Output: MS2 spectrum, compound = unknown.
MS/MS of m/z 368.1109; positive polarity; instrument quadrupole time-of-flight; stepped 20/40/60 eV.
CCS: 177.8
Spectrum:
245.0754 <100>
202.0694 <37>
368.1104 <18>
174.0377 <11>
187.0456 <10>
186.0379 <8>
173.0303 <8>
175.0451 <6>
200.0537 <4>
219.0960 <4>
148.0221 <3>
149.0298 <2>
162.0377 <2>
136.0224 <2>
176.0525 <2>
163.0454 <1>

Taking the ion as [M+H]+, the neutral mass is 368.1109 - 1.0073 = 367.1036 Da.
formula_candidates=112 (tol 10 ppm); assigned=C16H21N3O3S2; error=+3.2 ppm; rdbe=8
Fragment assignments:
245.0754 C13H13N2OS+, loss of C3H9NO2S
202.0694 C12H12NS+, loss of C4H10N2O3S
186.0379 C11H8NS+, loss of C5H14N2O3S
175.0451 C10H9NS+, loss of C6H13N2O3S
174.0377 C10H8NS+, loss of C6H14N2O3S
The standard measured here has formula C16H21N3O3S2 and structure CS(=O)(=O)CCNC(=O)N1CCC(c2nc3ccccc3s2)CC1.
